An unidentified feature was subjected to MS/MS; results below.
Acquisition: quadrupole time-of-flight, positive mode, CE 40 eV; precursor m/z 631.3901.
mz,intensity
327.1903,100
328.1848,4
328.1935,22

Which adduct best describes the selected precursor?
[2M+Na]+
Give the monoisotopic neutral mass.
304.2012
Precursor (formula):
C30H48N12NaO2+
Identify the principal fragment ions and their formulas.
327.1903 C15H24N6NaO+
Note: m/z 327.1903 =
C15H24N6NaO+
Formula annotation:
C15H24N6O
Key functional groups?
alcohol; secondary amine; pyrazole
Structure, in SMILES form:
CCn1nccc1CNC1CCCCC1n1cc(CO)nn1
